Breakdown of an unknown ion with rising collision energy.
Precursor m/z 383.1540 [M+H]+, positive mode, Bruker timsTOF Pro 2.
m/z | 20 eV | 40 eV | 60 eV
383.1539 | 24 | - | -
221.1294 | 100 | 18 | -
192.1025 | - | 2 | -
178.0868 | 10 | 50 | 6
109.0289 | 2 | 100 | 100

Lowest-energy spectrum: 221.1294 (C12H17N2O2+) on top. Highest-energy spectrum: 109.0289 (C6H5O2+) on top.
fragments	221.1294 C12H17N2O2+; 178.0868 C10H12NO2+; 109.0289 C6H5O2+
formula	C20H22N4O2S
smiles	Cc1occc1C(=O)NC1CCN(Cc2nnc(-c3ccccc3)s2)CC1
name	2-methyl-N-{1-[(5-phenyl-1,3,4-thiadiazol-2-yl)methyl]piperidin-4-yl}furan-3-carboxamide
